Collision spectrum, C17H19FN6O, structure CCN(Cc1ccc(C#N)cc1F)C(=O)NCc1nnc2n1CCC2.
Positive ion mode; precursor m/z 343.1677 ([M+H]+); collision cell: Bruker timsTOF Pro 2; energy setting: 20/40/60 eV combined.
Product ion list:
165.078 = 1.000; 122.072 = 0.468; 134.041 = 0.204; 343.167 = 0.132; 107.030 = 0.037.
